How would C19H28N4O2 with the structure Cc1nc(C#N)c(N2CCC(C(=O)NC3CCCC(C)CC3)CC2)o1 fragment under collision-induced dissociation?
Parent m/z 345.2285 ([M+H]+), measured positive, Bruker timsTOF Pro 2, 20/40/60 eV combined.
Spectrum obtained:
Peak|质荷比|相对强度
1|69.0702|11
2|79.0295|11
3|84.0810|26
4|107.0244|19
5|190.0980|51
6|218.0931|100
7|235.1196|42
8|345.2292|64
CCS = 192.0
